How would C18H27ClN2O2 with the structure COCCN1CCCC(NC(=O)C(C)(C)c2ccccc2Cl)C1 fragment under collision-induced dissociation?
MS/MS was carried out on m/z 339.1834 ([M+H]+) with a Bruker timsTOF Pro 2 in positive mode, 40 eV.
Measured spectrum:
Mass       intensity  label
================================
81.0447    8
84.0812    12         C5H10N+
88.0761    6          C4H10NO+
109.0766   20         C6H9N2+
110.0971   17         C7H12N+
114.0920   5          C6H12NO+
125.0160   64         C7H6Cl+
142.1235   100        C8H16NO+
153.0474   31         C9H10Cl+
264.1148   11         C15H19ClNO+
CCS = 183.9
